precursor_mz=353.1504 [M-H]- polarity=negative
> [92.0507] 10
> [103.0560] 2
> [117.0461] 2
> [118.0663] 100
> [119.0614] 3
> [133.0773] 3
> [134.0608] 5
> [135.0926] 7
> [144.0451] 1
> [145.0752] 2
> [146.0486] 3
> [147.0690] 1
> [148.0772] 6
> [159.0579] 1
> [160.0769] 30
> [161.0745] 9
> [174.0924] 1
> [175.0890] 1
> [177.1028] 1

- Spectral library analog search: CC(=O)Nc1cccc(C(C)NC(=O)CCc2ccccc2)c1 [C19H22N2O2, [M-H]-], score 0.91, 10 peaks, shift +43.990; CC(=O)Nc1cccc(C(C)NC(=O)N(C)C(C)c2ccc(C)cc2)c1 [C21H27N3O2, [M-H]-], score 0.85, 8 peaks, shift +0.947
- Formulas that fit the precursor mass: C20H22N2O4 (-0.8 ppm), C9H23F4N6O2P (+5.8 ppm), C12H24ClF5N4 (-9.3 ppm); 67 CHNOPSFCl formulas within 10 ppm
- Composition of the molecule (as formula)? C20H22N2O4
- Determine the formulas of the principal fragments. 160.0769 C10H10NO-; 148.0772 C9H10NO-; 135.0926 C8H11N2-; 134.0608 C8H8NO-; 133.0773 C8H9N2-; 118.0663 C8H8N-; 92.0507 C6H6N-
- Substructures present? carboxylic acid, amide, benzene ring
- Give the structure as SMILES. CC(=O)Nc1cccc(C(C)NC(=O)CCc2ccc(C(=O)O)cc2)c1
- Instrument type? Bruker timsTOF Pro 2
- Which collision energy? 60 eV
- CCS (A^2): 182.5
